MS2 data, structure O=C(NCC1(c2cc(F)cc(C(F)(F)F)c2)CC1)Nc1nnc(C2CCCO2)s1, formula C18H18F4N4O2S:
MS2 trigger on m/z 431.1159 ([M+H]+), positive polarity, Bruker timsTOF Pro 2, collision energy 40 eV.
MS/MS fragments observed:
71.0500 = 9, 102.0126 = 15, 152.0284 = 3, 154.0439 = 14, 172.0545 = 100, 198.0338 = 6
217.0641 = 3
Ion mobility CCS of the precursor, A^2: 192.3
